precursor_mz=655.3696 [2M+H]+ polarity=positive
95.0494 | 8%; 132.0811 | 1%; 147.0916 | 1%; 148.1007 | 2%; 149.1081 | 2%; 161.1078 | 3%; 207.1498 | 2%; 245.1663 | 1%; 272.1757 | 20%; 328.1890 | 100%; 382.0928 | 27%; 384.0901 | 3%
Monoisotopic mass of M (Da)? 327.1808
Empirical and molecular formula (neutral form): C16H21N7O
Fragment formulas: 328.1890 C16H22N7O+, 95.0494 C6H7O+
Structural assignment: CC1(CNC(=O)C2=CCCC2)CCN(c2ccc3nnnn3n2)C1
Chemical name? N-[(3-methyl-1-{[1,2,3,4]tetrazolo[1,5-b]pyridazin-6-yl}pyrrolidin-3-yl)methyl]cyclopent-1-ene-1-carboxamide
Which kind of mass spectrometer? Bruker timsTOF Pro 2
Which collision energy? 20/40/60 eV combined
Collision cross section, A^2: 244.9
